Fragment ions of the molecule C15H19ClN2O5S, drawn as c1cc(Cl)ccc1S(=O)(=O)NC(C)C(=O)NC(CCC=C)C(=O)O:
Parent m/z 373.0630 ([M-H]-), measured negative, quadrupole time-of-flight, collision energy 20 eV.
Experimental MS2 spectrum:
[111.0007,2%] (C6H4Cl-); [128.0716,7%] (C6H10NO2-); [174.9627,100%] (C6H4ClO2S-);
[189.9727,5%] (C6H5ClNO2S-); [197.0931,24%] (C9H13N2O3-); [215.9890,7%] (C8H7ClNO2S-);
[329.0719,16%] (C14H18ClN2O3S-); [373.0621,74%] (C15H18ClN2O5S-)
